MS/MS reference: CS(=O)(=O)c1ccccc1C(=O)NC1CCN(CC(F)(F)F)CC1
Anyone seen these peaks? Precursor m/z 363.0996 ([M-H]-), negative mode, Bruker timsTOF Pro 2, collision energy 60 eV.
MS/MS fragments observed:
s, > 30 %: 78.9859 [CH3O2S-]
m, 5–30 %: 63.9623 [O2S-], 93.0339 [C6H5O-]
w, ≤ 5 %: 93.0431, 155.0172 [C7H7O2S-]
